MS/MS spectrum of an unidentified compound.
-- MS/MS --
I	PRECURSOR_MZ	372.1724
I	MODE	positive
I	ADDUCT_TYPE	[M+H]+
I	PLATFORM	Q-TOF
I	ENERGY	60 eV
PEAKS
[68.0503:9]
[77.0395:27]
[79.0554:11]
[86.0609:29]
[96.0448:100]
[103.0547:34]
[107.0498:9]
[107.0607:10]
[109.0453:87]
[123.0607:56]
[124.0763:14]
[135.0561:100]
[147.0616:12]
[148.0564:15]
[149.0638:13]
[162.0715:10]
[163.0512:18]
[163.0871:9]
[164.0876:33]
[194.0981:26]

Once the [M+H]+ adduct is accounted for, M = 372.1724 - 1.0073 = 371.1651 Da.
Elemental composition C20H22FN3O3 (+1.6 ppm, RDBE 11), picked from 71 formulas within 10 ppm.
The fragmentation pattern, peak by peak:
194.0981 C11H13FNO+, loss of C9H10N2O2
164.0876 C10H11FN+, loss of C10H12N2O3
149.0638 C9H8FN+, loss of C11H15N2O3
148.0564 C9H7FN+, loss of C11H16N2O3
123.0607 C8H8F+, loss of C12H15N3O3
109.0453 C7H6F+, loss of C13H17N3O3; fluorobenzyl
103.0547 C8H7+, loss of C12H16FN3O3
96.0448 C5H6NO+, loss of C15H17FN2O2
86.0609 C4H8NO+, loss of C16H15FN2O2
Confirmed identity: 6-cyclobutyl-3-{2-[2-(4-fluorophenyl)morpholin-4-yl]-2-oxoethyl}-3,4-dihydropyrimidin-4-one, C20H22FN3O3, O=C(Cn1cnc(C2CCC2)cc1=O)N1CCOC(c2ccc(F)cc2)C1
